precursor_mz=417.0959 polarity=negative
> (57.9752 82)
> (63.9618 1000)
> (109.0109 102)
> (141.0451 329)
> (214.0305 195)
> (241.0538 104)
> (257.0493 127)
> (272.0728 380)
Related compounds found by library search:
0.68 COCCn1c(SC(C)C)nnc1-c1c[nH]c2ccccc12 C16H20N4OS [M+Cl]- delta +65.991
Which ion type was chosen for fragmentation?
[M+Cl]-
Neutral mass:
382.1264
Write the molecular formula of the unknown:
C20H19FN4OS
Instrument:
Orbitrap ID-X
CE:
NCE 60
